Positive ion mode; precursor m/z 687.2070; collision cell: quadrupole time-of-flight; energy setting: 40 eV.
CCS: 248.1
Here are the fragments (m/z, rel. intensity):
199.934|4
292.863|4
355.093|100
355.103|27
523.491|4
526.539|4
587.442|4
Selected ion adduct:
[2M+Na]+
What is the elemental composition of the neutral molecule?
C19H13FN4O
Parent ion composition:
C38H26F2N8NaO2+
